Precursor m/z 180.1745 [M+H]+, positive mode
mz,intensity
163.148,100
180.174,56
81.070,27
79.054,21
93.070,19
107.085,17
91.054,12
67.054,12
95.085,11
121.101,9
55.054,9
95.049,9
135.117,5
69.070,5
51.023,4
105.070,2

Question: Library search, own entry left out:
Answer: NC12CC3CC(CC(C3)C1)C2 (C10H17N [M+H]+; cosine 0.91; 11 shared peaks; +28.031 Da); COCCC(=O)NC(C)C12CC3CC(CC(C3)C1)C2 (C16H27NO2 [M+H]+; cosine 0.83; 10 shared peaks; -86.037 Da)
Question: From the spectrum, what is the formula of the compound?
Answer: C12H21N
Question: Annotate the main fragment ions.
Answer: 163.148 C12H19+, 121.101 C9H13+, 107.085 C8H11+, 95.085 C7H11+, 93.070 C7H9+, 81.070 C6H9+, 79.054 C6H7+, 67.054 C5H7+
Question: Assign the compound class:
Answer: Organonitrogen compounds / Amines
Question: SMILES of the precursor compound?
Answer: NC(C)C12CC3CC(CC(C3)C1)C2
Question: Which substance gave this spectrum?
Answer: rimantadine
Question: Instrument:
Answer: Orbitrap ID-X, MSn scans merged into one pseudo-MS2
Question: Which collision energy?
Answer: merged NCE 20/30/40/60
